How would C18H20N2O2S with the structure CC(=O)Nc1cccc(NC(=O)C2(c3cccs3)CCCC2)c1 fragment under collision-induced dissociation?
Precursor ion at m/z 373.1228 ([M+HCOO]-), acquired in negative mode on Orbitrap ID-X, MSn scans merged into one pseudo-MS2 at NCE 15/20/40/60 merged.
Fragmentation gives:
m/z 41.998:68 133.041:433 175.051:999 327.117:284.
